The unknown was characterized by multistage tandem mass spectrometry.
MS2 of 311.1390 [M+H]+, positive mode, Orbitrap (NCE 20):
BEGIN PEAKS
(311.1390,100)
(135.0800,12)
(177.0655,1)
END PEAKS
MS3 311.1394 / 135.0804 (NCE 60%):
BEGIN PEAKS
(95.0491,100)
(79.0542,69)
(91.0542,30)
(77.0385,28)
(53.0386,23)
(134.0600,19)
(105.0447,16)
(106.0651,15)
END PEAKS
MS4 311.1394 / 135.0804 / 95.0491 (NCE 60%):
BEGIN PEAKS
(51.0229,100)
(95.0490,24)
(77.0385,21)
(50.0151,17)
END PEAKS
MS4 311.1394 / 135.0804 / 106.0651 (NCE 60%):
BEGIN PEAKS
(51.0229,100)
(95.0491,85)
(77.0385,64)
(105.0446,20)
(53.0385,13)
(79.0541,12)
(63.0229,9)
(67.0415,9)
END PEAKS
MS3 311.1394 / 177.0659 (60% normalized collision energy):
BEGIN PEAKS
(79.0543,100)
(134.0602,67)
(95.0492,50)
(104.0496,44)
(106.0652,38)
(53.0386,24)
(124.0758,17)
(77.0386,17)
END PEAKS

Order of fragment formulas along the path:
C18H19N2O3+, minus C9H8N2O2 gives C9H11O+, minus C3H4 gives C6H7O+
C18H19N2O3+, minus C9H10O gives C9H9N2O2+
What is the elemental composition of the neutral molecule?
C18H18N2O3
What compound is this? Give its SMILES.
COc1ccc(CCNC(=O)c2cc3nc(C)ccc3o2)cc1
